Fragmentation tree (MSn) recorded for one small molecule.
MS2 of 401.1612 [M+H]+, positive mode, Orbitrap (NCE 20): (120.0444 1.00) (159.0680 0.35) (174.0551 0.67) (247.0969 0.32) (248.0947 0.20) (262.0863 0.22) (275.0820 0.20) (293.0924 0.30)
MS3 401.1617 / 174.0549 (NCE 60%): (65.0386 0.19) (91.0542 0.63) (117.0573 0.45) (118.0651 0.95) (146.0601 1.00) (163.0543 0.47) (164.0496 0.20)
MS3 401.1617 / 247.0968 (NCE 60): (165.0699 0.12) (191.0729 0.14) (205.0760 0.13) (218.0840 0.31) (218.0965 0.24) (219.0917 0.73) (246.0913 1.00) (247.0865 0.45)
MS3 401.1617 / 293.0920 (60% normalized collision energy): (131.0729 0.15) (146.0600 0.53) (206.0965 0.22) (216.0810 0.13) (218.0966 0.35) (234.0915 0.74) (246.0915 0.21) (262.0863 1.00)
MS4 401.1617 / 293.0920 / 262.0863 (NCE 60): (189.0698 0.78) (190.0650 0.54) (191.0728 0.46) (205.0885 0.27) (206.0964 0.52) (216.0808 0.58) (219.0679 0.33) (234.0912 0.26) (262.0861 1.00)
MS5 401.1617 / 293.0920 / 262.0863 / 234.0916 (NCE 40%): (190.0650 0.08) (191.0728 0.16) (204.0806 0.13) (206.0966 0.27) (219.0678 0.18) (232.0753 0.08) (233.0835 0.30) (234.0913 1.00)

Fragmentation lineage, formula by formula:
C23H21N4O3+, minus C6H8N2 gives C17H13N2O3+, minus HNO gives C17H12NO2+, minus CO gives C16H12NO+
{"formula": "C23H20N4O3", "smiles": "Cc1ccnc(NC(c2ccccc2[N+](=O)[O-])c2ccc3ccc(C)nc3c2O)c1", "name": "BoNT-IN-1"}
